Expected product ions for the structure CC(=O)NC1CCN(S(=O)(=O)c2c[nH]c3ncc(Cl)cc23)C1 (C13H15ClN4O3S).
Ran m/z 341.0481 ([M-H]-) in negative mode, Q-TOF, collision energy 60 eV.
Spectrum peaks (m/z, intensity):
strong (>30%): 149.999
medium (5-30%): 165.994 148.992 [C7H2ClN2-] 114.022 115.029 [C7H3N2-]
weak (<5%): 87.011
CCS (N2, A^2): 166.7
